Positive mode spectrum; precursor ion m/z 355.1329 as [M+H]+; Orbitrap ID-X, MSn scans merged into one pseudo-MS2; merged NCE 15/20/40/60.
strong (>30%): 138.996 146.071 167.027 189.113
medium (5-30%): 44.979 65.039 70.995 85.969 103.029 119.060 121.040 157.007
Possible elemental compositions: C22H20F2S (+0.7 ppm), C17H18N6OS (-1.9 ppm), C11H20ClF5N4O (+2.9 ppm), C11H23ClF4N4S (-3.3 ppm); 44 CHNOPSFCl formulas within 5 ppm. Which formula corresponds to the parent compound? C17H18N6OS. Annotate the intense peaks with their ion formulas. 189.113 C10H13N4+, 167.027 C7H7N2OS+, 146.071 C8H8N3+, 138.996 C5H3N2OS+, 119.060 C7H7N2+, 103.029 C6H3N2+. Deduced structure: N#Cc1ccc(N2CCN(C(=O)Nc3nc(C4CC4)cs3)CC2)nc1. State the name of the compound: 4-(5-cyanopyridin-2-yl)-N-(4-cyclopropyl-1,3-thiazol-2-yl)piperazine-1-carboxamide.
